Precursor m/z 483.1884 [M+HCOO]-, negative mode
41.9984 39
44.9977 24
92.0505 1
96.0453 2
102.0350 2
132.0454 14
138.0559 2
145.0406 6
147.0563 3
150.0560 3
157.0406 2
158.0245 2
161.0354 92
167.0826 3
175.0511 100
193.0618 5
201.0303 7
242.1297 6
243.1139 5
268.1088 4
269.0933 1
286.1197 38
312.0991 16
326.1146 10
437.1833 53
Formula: C23H26N4O5
Fragments: 437.1833 C23H25N4O5-; 286.1197 C15H16N3O3-; 175.0511 C9H7N2O2-; 161.0354 C8H5N2O2-; 41.9984 CNO-
Smiles: C(C(=O)NC1CCCC1)n1c(=O)n(CCC(=O)NCc2ccco2)c(=O)c2ccccc21
Instrument: Orbitrap ID-X, MSn scans merged into one pseudo-MS2
Collision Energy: merged NCE 15/20/40/60
